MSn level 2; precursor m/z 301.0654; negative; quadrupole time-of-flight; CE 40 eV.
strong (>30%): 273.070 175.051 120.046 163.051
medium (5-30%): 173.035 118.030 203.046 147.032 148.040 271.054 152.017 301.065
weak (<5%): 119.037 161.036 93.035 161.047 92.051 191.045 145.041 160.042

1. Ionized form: [M-H]-
2. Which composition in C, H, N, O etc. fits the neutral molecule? C15H14N2O3S
3. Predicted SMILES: O=C1COc2cc(C(=O)NCCc3ccsc3)ccc2N1
